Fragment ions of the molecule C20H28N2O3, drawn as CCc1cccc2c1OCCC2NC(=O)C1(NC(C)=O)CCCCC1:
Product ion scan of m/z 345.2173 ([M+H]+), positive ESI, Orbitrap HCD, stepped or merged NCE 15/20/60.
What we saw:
(161.096, 1000) [C11H13O+]
(105.070, 300) [C8H9+]
(168.102, 191) [C9H14NO2+]
(133.065, 191) [C9H9O+]
(98.096, 154) [C6H12N+]
(133.101, 124) [C10H13+]
(140.107, 79) [C8H14NO+]
(132.057, 55) [C9H8O+]
(185.129, 50) [C9H17N2O2+]
(91.054, 47) [C7H7+]
(143.086, 23) [C11H11+]
